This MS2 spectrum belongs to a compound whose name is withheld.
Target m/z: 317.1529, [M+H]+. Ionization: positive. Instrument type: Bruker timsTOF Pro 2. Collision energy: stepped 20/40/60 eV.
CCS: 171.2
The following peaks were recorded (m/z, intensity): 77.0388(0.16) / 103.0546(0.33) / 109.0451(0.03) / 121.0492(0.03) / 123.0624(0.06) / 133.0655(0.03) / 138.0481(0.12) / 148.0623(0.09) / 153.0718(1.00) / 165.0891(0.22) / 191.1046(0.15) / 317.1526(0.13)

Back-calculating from [M+H]+, 317.1529 - 1.0073 yields a neutral mass of 316.1456 Da.
Within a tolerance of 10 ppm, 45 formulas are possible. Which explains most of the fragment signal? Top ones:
C12H18F2N6O2 -1.0 ppm, 100%
C13H22FN4O2P -2.6 ppm, 100%
C15H17FN6O +2.6 ppm, 100%
C14H21FN2O5 +6.9 ppm, 100%
C10H20N8O2S +8.3 ppm, 100%
Fragments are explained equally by C15H17FN6O and C12H18F2N6O2; identified formula C15H17FN6O (+2.6 ppm, RDBE 10).
Reading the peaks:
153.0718 C9H10FO+, loss of C6H8N6
148.0623 C6H6N5+, loss of C9H12FNO
133.0655 C9H9O+, loss of C6H9FN6
123.0624 C8H8F+, loss of C7H10N6O
109.0451 C7H6F+, loss of C8H12N6O; fluorobenzyl
103.0546 C8H7+, loss of C7H11FN6O
77.0388 C6H5+, loss of C9H13FN6O; phenyl
Record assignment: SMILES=COc1cccc(F)c1C(C)Nc1nc(N)c2cnn(C)c2n1; formula=C15H17FN6O
